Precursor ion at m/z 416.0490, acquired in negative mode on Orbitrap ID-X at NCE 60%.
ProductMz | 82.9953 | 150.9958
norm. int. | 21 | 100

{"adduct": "[M+HCOO]-", "candidate_formulas": "C12H9F3N7O2P (+0.1 ppm), C13H9ClF3N7O (-0.3 ppm), C16H13N5O2S2 (-0.7 ppm), C10H12F3N5O5S (-0.9 ppm), C12H22Cl2F3NS2 (-4.0 ppm); 78 CHNOPSFCl formulas within 5 ppm", "formula": "C16H13N5O2S2", "smiles": "Cn1nccc1C(=O)NCc1ccc(-c2nc(-c3cccs3)no2)s1", "name": "1-METHYL-N-({5-[3-(THIOPHEN-2-YL)-1,2,4-OXADIAZOL-5-YL]THIOPHEN-2-YL}METHYL)-1H-PYRAZOLE-5-CARBOXAMIDE"}
